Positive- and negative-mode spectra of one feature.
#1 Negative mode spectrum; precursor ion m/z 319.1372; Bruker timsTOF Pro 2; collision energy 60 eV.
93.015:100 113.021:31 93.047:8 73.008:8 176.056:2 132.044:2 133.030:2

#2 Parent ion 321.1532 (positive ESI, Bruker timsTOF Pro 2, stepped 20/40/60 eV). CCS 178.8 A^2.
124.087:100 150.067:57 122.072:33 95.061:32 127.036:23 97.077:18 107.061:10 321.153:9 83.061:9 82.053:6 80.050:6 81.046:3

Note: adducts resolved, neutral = 320.1445 from 319.1372 as [M-H]-, 320.1459 from 321.1532 as [M+H]+.
Elemental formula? C16H18F2N4O. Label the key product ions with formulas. from the [M+H]+ precursor, 150.067 C7H8N3O+, 127.036 C7H5F2+, 124.087 C6H10N3+, 97.077 C5H9N2+, 83.061 C4H7N2+. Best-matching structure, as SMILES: CCC(NC(=O)NCc1ccnc(C)n1)c1cc(F)ccc1F.
